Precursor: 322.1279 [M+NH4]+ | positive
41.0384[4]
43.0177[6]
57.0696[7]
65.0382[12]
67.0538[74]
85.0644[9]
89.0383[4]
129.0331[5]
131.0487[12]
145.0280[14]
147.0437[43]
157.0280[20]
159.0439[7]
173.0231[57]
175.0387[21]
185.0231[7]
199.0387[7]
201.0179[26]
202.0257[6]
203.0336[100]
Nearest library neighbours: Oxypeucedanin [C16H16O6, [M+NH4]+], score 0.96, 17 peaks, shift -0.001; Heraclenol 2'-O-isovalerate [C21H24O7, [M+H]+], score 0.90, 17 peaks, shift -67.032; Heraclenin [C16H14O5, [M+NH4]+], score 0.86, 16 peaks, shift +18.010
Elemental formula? C16H16O6
m/z 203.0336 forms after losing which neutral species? C5H13NO2
Hydrogen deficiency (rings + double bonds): 9
Class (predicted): Coumarins and derivatives / Furanocoumarins
Substance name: Heraclenol
Structure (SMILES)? CC(C)(O)C(O)COc1c2occc2cc2ccc(=O)oc12
MS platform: Orbitrap ID-X
Which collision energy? NCE 60%
